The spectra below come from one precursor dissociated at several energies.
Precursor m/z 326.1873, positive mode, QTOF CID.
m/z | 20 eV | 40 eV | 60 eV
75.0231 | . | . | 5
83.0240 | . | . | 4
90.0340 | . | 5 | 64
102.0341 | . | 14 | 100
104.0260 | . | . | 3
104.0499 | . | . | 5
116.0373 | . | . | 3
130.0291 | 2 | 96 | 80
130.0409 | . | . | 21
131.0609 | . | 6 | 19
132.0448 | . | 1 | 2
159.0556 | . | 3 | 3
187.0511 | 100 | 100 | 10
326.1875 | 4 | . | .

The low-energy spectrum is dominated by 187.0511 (C10H7N2O2+), the high-energy spectrum by 102.0341 (C7H4N+).
ADDUCT	[M+H]+
FORMULA	C19H23N3O2
NAME	N-[(1R,2S)-2-cyclohexylcyclopropyl]-2-(3-methyl-1,2,4-oxadiazol-5-yl)benzamide
SMILES	Cc1noc(-c2ccccc2C(=O)NC2CC2C2CCCCC2)n1
